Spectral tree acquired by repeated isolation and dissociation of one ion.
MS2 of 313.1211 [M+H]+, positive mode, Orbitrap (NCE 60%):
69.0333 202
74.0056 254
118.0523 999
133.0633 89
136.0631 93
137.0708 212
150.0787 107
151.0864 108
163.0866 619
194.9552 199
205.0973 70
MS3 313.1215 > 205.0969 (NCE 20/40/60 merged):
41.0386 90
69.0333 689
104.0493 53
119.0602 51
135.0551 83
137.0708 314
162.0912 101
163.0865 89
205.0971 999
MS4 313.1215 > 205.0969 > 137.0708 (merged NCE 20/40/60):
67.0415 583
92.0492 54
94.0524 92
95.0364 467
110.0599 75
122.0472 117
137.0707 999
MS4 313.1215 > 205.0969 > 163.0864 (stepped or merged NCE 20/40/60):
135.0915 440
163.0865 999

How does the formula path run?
C14H21N2O4S+ -(C3H8O2S)-> C11H13N2O2+ -(C4H4O)-> C7H9N2O+
C14H21N2O4S+ -(C3H8O2S)-> C11H13N2O2+ -(C2H2O)-> C9H11N2O+
1. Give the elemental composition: C14H20N2O4S
2. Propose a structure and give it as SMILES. c1(NS(=O)(=O)C(C)C)ccc(N2CCCC2=O)c(OC)c1
